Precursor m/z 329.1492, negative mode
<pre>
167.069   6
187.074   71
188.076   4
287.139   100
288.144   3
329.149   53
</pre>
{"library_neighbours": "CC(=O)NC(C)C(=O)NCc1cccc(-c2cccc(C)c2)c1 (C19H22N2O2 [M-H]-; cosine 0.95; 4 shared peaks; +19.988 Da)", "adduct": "[M-H]-", "formula": "C16H21F3N2O2", "smiles": "CC(=O)N(C)CC(=O)NCC(C)(C)c1cccc(C(F)(F)F)c1", "instrument": "Bruker timsTOF Pro 2", "collision_energy": "20/40/60 eV combined", "ccs": "177.2"}
